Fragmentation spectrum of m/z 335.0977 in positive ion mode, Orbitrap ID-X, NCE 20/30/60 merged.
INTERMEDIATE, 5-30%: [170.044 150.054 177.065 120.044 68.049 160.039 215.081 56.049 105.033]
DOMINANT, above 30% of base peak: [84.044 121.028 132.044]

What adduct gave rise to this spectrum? [M+H]+. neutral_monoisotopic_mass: 334.0913. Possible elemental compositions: C23H11FN2 (-0.6 ppm), C17H19ClN2OS (-0.7 ppm), C10H19FO11 (-2.1 ppm), C14H14N4O6 (-2.7 ppm), C10H16ClFN8S (+3.9 ppm); 39 CHNOPSFCl formulas within 5 ppm. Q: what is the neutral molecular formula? C14H14N4O6. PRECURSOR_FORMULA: C14H15N4O6+. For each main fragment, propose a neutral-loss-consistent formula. 170.044 C7H8NO4+; 84.044 C4H6NO+; 68.049 C4H6N+. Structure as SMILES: c1ccc2nnn(CC(=O)NC(CCC(=O)O)C(=O)O)c(=O)c2c1.
